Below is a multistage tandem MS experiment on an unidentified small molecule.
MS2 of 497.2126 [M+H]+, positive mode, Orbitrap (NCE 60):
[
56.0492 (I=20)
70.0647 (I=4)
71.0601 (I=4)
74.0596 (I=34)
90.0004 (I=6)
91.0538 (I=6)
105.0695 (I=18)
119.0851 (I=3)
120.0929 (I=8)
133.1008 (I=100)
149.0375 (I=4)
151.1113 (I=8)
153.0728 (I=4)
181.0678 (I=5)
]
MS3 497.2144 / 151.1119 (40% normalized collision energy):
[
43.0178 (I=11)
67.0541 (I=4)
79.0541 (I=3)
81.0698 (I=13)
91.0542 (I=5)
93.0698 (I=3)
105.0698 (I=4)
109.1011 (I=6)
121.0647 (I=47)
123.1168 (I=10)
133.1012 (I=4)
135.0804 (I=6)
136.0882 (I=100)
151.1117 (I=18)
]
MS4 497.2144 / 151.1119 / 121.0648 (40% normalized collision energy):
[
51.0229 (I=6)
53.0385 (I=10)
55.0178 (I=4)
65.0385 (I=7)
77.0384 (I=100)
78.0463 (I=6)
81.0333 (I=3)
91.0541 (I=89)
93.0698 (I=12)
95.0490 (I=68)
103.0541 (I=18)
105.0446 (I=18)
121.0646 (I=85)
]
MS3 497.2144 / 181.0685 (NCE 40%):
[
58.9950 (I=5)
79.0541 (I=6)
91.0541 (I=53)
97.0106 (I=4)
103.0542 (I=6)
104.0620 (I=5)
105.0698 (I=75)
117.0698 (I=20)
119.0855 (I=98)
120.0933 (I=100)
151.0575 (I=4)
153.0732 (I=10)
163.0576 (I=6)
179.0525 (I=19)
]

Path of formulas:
C24H37N2O5S2+, minus C14H24N2O4S gives C10H13OS+
FORMULA	C24H36N2O5S2
SMILES	Cc1cc(C)c(C)c(S(=O)(=O)NCCN(CCO)S(=O)(=O)c2c(C)c(C)cc(C)c2C)c1C
